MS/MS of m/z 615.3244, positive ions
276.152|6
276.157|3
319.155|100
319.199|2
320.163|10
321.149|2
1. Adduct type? [2M+Na]+
2. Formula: C14H24N4OS
3. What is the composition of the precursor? C28H48N8NaO2S2+
4. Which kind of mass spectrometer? Bruker timsTOF Pro 2
5. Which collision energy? stepped 20/40/60 eV
6. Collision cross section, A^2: 239.9
